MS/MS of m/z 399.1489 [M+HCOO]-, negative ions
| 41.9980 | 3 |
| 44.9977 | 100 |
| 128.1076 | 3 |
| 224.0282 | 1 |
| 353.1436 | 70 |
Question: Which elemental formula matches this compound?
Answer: C18H24ClFN2O2
Question: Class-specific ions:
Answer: 41.9980 = cyanate
Question: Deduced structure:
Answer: C1(O)(CN(C)C(=O)NC2CC(c3ccc(F)c(Cl)c3)C2)CCCC1
Question: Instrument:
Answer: Orbitrap ID-X
Question: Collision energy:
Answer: 20% (normalized)
